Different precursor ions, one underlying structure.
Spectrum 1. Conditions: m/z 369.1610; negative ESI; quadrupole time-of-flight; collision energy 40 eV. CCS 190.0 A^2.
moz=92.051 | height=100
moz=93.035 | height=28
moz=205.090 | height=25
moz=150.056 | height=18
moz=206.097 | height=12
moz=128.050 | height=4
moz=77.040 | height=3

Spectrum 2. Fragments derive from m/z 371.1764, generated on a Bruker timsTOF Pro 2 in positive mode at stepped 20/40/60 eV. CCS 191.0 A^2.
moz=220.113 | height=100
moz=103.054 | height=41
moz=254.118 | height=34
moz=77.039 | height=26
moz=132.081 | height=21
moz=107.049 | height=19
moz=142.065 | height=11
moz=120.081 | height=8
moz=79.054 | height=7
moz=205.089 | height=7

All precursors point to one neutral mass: 370.1683 from 369.1610 as [M-H]-, 370.1691 from 371.1764 as [M+H]+.
Suggest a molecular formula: C24H22N2O2. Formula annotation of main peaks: from the [M+H]+ precursor, 254.118 C16H16NO2+; 220.113 C16H14N+; 132.081 C9H10N+; 103.054 C8H7+; 77.039 C6H5+. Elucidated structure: O=C(COc1ccccc1)NCC(c1ccccc1)c1c[nH]c2ccccc12. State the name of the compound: N-[2-(1H-indol-3-yl)-2-phenylethyl]-2-phenoxyacetamide.
